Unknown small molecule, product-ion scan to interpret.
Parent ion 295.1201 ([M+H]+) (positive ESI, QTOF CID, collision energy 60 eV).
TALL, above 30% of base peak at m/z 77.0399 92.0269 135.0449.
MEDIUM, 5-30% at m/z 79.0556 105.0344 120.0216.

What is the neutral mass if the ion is [M+H]+? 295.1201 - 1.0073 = 294.1128 Da.
Accurate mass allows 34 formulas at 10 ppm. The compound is C16H14N4O2 (+3.9 ppm, 12 rings plus double bonds).
Peak-by-peak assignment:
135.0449 C8H7O2+, loss of C8H8N4; methylenedioxybenzyl or methoxybenzoyl
105.0344 C7H5O+, loss of C9H10N4O; benzoyl
79.0556 C6H7+, loss of C10H8N4O2
77.0399 C6H5+, loss of C10H10N4O2; phenyl
Substructure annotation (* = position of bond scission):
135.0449 *C(=O)c1ccccc1OC
105.0344 *c1ccccc1OC
The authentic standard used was 2-methoxy-N-[2-(4H-1,2,4-triazol-3-yl)phenyl]benzamide, C16H14N4O2, SMILES COc1ccccc1C(=O)Nc1ccccc1-c1nnc[nH]1.
